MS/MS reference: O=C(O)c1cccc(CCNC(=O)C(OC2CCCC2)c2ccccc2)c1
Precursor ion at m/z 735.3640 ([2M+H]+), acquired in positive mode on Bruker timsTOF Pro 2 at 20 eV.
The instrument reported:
368.1862 100 C22H26NO4+
300.1242 14 C17H18NO4+
151.1376 2
32.0144 2
224.0369 2
Collision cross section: 254.7
